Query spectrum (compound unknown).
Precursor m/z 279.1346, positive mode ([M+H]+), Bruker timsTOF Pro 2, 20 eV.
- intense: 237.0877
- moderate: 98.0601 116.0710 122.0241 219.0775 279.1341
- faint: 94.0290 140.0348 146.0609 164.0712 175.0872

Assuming [M+H]+, subtracting the adduct gives 279.1346 - 1.0073 = 278.1273 Da for the neutral.
10 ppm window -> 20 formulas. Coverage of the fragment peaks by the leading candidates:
C14H24ClFS +0.7 ppm, 62%
C14H18N2O4 +2.4 ppm, 100%
C12H20F2N2OS +3.2 ppm, 76%
C9H19ClN6O2 +5.5 ppm, 26%
C8H19N6O3P +6.1 ppm, 32%
C12H20F2N2OS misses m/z 116.0710; C14H18N2O4 gets it as C5H10NO2+.
Going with C14H18N2O4 here - most fragments fit it, +2.4 ppm off, RDBE 7.
Top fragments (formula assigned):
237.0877 C11H13N2O4+, loss of propene (C3H6)
219.0775 C11H11N2O3+, loss of C3H8O
122.0241 C6H4NO2+, loss of C8H15NO2
116.0710 C5H10NO2+, loss of C9H9NO2
98.0601 C5H8NO+, loss of C9H11NO3
Portions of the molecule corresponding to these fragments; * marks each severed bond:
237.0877 *Oc1cccnc1C(=O)N1CCC(C(=O)O)C1
219.0775 *c1cccnc1C(=O)N1CCC(C(=O)O)C1
122.0241 *Oc1cccnc1C(*)=O
116.0710 *N1CCC(C(=O)O)C1
Output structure CC(C)Oc1cccnc1C(=O)N1CCC(C(=O)O)C1, formula C14H18N2O4.
